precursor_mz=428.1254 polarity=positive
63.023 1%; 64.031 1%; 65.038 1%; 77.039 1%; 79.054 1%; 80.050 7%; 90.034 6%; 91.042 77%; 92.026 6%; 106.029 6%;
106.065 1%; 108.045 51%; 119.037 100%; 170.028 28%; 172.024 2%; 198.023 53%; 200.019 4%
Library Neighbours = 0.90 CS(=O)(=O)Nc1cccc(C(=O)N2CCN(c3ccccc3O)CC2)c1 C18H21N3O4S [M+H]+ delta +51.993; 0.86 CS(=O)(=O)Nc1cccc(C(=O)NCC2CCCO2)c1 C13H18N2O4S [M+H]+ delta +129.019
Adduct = [M+H]+
Formula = C19H20F3N3O3S
Smiles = CS(=O)(=O)Nc1cccc(C(=O)N2CCN(c3cccc(C(F)(F)F)c3)CC2)c1
Instrument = Bruker timsTOF Pro 2
Collision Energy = 60 eV
Ccs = 198.7
